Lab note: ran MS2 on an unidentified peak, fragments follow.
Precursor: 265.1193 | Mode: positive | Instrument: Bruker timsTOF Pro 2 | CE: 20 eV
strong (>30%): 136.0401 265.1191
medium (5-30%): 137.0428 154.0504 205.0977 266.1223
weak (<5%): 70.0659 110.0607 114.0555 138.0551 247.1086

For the [M+H]+ case the neutral comes to 265.1193 - 1.0073 = 264.1120 Da.
Filtering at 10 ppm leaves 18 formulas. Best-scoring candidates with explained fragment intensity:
C13H16N2O4 +3.8 ppm, 92%
C11H18F2N2OS +4.7 ppm, 13%
C8H17ClN6O2 +7.1 ppm, 19%
C7H17N6O3P +7.8 ppm, 25%
C8H14F2N6O2 -9.9 ppm, 14%
The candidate C13H16N2O4 wins on explained fragment intensity; error +3.8 ppm, RDBE 7.
Major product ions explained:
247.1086 C13H15N2O3+, loss of water (H2O)
205.0977 C11H13N2O2+, loss of acetic acid (C2H4O2)
154.0504 C7H8NO3+, loss of C6H9NO
138.0551 C7H8NO2+, loss of C6H9NO2
136.0401 C7H6NO2+, loss of C6H11NO2
114.0555 C5H8NO2+, loss of C8H9NO2
Here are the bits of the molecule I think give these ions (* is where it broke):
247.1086 *C(=O)CC1CCCN1C(=O)c1ccc(OC)nc1
205.0977 *C1CCCN1C(=O)c1ccc(OC)nc1
154.0504 *C(=O)N1CCCC1CC(=O)O
138.0551 *C(=O)c1ccc(OC)nc1
Best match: 2-[1-(6-methoxypyridine-3-carbonyl)pyrrolidin-2-yl]acetic acid (C13H16N2O4), SMILES COc1ccc(C(=O)N2CCCC2CC(=O)O)cn1
